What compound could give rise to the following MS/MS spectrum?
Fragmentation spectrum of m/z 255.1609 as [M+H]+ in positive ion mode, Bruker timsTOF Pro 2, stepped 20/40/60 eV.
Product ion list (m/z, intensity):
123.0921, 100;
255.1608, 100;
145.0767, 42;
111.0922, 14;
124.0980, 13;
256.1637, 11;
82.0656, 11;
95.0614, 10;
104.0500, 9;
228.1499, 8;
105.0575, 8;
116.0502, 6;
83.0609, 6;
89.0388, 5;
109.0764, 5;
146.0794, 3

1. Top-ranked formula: C15H18N4
2. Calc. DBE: 9
3. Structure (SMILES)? CCc1nn(C)cc1CNc1ccc(CC#N)cc1
